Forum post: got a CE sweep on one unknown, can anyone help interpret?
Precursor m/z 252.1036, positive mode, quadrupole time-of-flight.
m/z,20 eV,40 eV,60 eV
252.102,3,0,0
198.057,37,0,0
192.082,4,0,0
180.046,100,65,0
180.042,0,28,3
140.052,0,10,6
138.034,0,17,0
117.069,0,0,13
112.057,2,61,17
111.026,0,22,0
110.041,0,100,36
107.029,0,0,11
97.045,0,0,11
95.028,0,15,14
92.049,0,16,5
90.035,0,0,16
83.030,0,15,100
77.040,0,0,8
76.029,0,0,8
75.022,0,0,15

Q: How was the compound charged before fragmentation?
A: [M+H]+
Q: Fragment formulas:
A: 198.057 C9H9FNO3+; 180.046 C9H7FNO2+; 140.052 C7H7FNO+; 112.057 C6H7FN+; 111.026 C6H4FO+; 110.041 C6H5FN+; 107.029 C7H4F+; 97.045 C6H6F+
Q: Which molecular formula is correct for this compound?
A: C13H14FNO3
Q: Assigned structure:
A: CC(=O)Nc1ccc(F)c(C(=O)OCC2CC2)c1
Q: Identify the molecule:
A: cyclopropylmethyl 5-acetamido-2-fluorobenzoate
